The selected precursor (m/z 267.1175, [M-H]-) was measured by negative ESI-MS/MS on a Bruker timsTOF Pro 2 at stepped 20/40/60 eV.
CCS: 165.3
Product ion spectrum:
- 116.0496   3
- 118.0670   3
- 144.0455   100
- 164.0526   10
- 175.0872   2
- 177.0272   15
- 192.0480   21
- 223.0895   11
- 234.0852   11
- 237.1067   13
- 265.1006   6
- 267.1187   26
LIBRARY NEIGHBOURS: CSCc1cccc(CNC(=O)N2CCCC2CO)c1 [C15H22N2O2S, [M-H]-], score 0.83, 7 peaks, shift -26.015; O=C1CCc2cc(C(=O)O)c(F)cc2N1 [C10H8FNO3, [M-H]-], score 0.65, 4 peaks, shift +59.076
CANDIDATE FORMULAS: C11H14F2N6 (-0.1 ppm), C13H20N2O2S (+0.8 ppm), C12H25ClO2S (-6.0 ppm); 20 CHNOPSFCl formulas within 10 ppm
FORMULA: C13H20N2O2S
SMILES: CSCc1cccc(CNC(=O)N(C)CCO)c1
